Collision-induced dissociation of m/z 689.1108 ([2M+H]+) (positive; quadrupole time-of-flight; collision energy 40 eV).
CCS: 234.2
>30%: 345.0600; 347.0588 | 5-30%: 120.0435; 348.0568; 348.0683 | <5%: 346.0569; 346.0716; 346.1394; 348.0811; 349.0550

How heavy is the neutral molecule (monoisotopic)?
344.0524
Which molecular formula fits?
C17H17BrN2O
What's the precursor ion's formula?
C34H35Br2N4O2+
Present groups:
amide, benzene ring, pyridine, aryl bromide
Canonical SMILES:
Cc1ccc(C(=O)N(Cc2cccc(Br)c2)C2CC2)cn1
State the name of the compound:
N-[(3-bromophenyl)methyl]-N-cyclopropyl-6-methylpyridine-3-carboxamide
